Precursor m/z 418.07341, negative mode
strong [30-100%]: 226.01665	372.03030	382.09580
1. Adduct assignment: [M+Cl]-
2. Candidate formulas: C20H18ClN3O3 (+0.9 ppm), C10H21N7O5S2 (-1.4 ppm), C10H18F5N5O3S (-2.7 ppm), C10H15F6N5O4 (+3.1 ppm), C10H25Cl2FN5O3P (-4.2 ppm); 67 CHNOPSFCl formulas within 5 ppm
3. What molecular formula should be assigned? C20H18ClN3O3
4. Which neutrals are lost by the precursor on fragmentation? ClH (hydrogen chloride) to 382.09580
5. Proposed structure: CCOc1ccc(-c2cccc(NC(=O)COc3ccc(Cl)cc3)c2)nn1
6. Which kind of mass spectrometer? Orbitrap ID-X
7. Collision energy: 15% (normalized)
